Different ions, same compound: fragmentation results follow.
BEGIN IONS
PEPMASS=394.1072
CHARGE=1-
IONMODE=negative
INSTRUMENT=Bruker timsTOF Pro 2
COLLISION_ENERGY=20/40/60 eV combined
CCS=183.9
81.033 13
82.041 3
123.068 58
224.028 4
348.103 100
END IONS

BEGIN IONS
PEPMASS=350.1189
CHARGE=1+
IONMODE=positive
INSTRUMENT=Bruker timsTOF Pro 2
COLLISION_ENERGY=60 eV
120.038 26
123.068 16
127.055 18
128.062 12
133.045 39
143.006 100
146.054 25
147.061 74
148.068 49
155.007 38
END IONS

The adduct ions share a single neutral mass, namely 349.1090 from 394.1072 as [M+HCOO]-, 349.1116 from 350.1189 as [M+H]+.
1. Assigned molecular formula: C16H17ClFN5O
2. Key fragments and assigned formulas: from the [M+H]+ precursor, 155.007 C8H5ClF+; 148.068 C10H9F+; 147.061 C10H8F+; 143.006 C7H5ClF+; 133.045 C9H6F+
3. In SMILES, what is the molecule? O=C(NCC1(c2ccc(F)cc2Cl)CC1)N1CCn2ncnc2C1
